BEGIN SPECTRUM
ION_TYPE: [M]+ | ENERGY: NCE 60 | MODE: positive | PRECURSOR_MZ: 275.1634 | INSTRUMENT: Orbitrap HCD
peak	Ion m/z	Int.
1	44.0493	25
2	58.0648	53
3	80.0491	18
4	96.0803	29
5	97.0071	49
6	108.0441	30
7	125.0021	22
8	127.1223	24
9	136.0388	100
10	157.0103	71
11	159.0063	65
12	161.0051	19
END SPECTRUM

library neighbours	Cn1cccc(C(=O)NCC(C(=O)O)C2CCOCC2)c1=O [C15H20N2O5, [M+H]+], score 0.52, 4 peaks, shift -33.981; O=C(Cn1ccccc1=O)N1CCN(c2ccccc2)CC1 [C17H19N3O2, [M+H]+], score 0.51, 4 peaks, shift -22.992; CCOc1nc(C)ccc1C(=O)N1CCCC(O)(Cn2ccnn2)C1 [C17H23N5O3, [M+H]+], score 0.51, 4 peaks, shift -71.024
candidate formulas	C8H21N9S (-0.4 ppm), C12H22FN3O3 (-2.1 ppm), C15H21N3O2 (+2.1 ppm), C14H26ClNO2 (-4.6 ppm); 5 CHNOPSFCl formulas within 5 ppm
formula	C15H21N3O2
